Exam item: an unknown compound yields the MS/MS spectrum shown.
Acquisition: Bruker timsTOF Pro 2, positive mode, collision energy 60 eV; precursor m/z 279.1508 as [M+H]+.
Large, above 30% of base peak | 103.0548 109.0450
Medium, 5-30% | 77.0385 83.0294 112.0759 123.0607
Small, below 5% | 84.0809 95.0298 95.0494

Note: [M+H]+ assumed; M = 279.1508 - 1.0073 = 278.1435 Da.
Tolerance 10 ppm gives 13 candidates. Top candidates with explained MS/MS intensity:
C8H19FN8S -0.8 ppm, 80%
C15H19FN2O2 +1.7 ppm, 100%
C15H22N2OS -6.3 ppm, 99%
Fragment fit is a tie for C15H19FN2O2 and C15H22N2OS. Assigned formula C15H19FN2O2 (+1.7 ppm, RDBE 7).
Sub-formulas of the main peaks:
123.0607 C8H8F+, loss of C7H12N2O2
112.0759 C6H10NO+, loss of C9H10FNO
109.0450 C7H6F+, loss of C8H14N2O2; fluorobenzyl
103.0548 C8H7+, loss of C7H13FN2O2
77.0385 C6H5+, loss of C9H15FN2O2; phenyl
Observed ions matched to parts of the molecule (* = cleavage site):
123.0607 *CCc1ccc(F)cc1
112.0759 *CC1(C)CCC(=O)N1
109.0450 *Cc1ccc(F)cc1
103.0548 *CCc1ccc(*)cc1
Output: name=3-(4-fluorophenyl)-N-[(2-methyl-5-oxopyrrolidin-2-yl)methyl]propanamide; formula=C15H19FN2O2; smiles=CC1(CNC(=O)CCc2ccc(F)cc2)CCC(=O)N1
